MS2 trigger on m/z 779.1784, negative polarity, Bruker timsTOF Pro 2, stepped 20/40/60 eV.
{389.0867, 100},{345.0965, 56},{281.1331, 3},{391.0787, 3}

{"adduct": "[2M-H]-", "neutral_mass": "390.0919", "formula": "C15H22N2O6S2", "smiles": "C1(C(=O)O)CC(C)CN(S(=O)(=O)c2ccc(S(=O)(=O)N(C)C)cc2)C1", "name": "1-[4-(dimethylsulfamoyl)benzenesulfonyl]-5-methylpiperidine-3-carboxylic acid"}
